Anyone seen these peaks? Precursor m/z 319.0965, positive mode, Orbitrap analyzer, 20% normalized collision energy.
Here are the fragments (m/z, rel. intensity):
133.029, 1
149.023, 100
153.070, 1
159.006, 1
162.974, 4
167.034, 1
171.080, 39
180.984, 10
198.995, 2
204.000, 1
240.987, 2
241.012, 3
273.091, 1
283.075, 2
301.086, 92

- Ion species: [M+H]+
- Formula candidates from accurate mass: C20H14O4 (0.0 ppm), C21H15FS (+4.3 ppm), C14H23O2PS2 (+4.8 ppm); 38 CHNOPSFCl formulas within 5 ppm
- Give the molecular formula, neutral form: C20H14O4
- Major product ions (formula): 301.086 C20H13O3+, 171.080 C12H11O+, 149.023 C8H5O3+
- What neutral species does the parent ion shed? H2O (water) to 301.086
- Molecular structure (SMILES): O=C(O)c1ccccc1C(=O)c1ccc(O)c(-c2ccccc2)c1
- Record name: Fendizoic acid
